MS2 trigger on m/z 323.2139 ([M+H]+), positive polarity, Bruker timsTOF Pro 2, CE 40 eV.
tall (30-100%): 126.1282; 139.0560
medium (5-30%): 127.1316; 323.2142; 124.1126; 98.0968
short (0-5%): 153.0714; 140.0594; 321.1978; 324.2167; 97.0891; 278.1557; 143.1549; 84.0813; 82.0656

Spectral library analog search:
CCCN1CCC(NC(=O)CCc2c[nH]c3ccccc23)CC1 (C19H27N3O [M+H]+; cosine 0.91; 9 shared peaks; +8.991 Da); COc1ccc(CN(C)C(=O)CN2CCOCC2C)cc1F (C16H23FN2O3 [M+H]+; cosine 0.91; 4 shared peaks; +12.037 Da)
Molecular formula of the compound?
C18H27FN2O2
For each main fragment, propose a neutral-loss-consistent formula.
139.0560 C8H8FO+; 126.1282 C8H16N+; 124.1126 C8H14N+; 98.0968 C6H12N+
Functional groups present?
amide, methoxy, tertiary amine, benzene ring, piperidine, aryl fluoride
Canonical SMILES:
CCN1CCC(CNC(=O)CCc2ccc(OC)c(F)c2)CC1
